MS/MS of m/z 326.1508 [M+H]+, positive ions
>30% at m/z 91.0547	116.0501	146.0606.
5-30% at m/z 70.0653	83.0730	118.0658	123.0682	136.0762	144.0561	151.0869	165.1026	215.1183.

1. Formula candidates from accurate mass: C18H19N3O3 (+2.7 ppm), C15H23ClF3NO (+4.6 ppm), C13H25F2N3S2 (-7.0 ppm), C11H24FN5OS2 (+8.9 ppm); 38 CHNOPSFCl formulas within 10 ppm
2. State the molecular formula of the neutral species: C18H19N3O3
3. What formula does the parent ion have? C18H20N3O3+
4. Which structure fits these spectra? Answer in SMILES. Cc1cc(C2CCCN2C(=O)COc2ccc(CC#N)cc2)no1
5. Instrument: Bruker timsTOF Pro 2
6. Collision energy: 40 eV
7. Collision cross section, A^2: 169.3
